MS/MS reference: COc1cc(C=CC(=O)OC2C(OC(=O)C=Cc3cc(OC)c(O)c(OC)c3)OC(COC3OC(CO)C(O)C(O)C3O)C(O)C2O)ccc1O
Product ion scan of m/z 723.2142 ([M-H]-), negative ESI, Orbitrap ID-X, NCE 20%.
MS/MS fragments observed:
strong (>30%): 175.0399 [C10H7O3-]
medium (5-30%): 205.0502 [C11H9O4-]
weak (<5%): 193.0503 [C10H9O4-] 223.0600 [C11H11O5-] 337.0915 [C16H17O8-] 547.1663 [C23H31O15-] 723.2203
